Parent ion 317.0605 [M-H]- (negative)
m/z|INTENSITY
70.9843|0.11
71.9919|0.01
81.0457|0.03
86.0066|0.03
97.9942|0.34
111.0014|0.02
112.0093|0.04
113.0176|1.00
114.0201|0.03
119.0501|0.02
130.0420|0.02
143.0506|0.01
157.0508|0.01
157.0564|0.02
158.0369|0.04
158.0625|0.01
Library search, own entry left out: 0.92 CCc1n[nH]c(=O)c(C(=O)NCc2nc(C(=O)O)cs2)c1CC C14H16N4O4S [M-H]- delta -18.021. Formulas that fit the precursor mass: C15H14N2O4S (+1.1 ppm), C15H14F4OS (-7.5 ppm), C15H11FN2O5 (+8.1 ppm); 77 CHNOPSFCl formulas within 10 ppm. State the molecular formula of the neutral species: C15H14N2O4S. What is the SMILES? O=C(Cc1ccc2c(c1)CCO2)NCc1nc(C(=O)O)cs1. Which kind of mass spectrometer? Bruker timsTOF Pro 2. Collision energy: 60 eV. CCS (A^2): 172.6.
